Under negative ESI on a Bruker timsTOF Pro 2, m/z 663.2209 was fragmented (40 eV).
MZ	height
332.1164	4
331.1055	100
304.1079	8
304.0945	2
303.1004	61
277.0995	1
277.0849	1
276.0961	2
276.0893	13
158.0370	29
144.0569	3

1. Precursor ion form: [2M-H]-
2. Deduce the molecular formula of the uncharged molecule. C16H12N8O
3. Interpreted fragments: 331.1055 C16H11N8O-, 144.0569 C8H6N3-
4. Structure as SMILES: O=C(Nc1cccc(-n2cnnn2)c1)c1ccc(-n2cncn2)cc1
